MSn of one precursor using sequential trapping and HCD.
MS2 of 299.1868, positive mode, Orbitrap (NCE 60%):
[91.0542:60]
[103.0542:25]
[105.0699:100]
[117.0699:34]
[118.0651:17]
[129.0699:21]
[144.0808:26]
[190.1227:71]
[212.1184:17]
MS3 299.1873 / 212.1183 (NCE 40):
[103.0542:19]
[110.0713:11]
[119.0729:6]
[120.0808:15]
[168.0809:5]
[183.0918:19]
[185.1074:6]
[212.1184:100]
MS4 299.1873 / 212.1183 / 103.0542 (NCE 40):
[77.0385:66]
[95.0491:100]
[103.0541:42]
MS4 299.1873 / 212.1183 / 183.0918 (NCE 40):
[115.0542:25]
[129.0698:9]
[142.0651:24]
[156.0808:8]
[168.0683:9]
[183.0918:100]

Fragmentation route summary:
C17H23N4O+, minus C4H9NO gives C13H14N3+, minus C5H7N3 gives C8H7+
C17H23N4O+, minus C4H9NO gives C13H14N3+, minus CH3N gives C12H11N2+
Adduct: [M+H]+
Formula: C17H22N4O
Smiles: Cc1cc(NC(CN2CCOCC2)c2ccccc2)ncn1
